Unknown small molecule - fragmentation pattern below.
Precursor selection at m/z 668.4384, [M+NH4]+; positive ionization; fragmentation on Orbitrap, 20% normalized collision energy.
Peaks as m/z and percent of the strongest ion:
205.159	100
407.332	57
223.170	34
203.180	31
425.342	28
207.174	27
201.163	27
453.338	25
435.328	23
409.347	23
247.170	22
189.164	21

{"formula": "C36H58O10", "smiles": "CC1(C)CCC2(C(=O)OC3OC(CO)C(O)C(O)C3O)CCC3(C)C(=CCC4C5(C)CC(O)C(O)C(C)(C)C5CCC43C)C2C1O", "name": "Arjunetin", "reported_from": "Terminalia arjuna, Terminalia elliptica, Terminalia alata, Combretum quadrangulare and others"}
